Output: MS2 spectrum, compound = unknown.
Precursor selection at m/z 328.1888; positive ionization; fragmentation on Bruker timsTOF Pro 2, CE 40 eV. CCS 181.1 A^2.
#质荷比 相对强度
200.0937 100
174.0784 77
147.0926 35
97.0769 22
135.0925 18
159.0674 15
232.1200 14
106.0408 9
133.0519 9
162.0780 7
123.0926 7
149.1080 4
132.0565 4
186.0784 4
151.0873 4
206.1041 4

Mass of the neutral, [M+H]+ basis: 328.1888 - 1.0073 = 327.1815 Da
Elemental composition C16H21N7O (+2.3 ppm, RDBE 10), picked from 31 formulas within 10 ppm.
Annotated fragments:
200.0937 C10H10N5+, loss of C6H12N2O
174.0784 C8H8N5+, loss of C8H14N2O
147.0926 C9H11N2+, loss of C7H11N5O
135.0925 C8H11N2+, loss of C8H11N5O
97.0769 C5H9N2+, loss of C11H13N5O
Fragment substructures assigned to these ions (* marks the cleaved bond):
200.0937 *C1CC(*)N(c2cc3nncn3c(C)n2)C1
97.0769 *c1nc(C)c(C)[nH]1
With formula C16H21N7O, the structure that explains the spectrum is COC1CC(c2nc(C)c(C)[nH]2)N(c2cc3nncn3c(C)n2)C1.
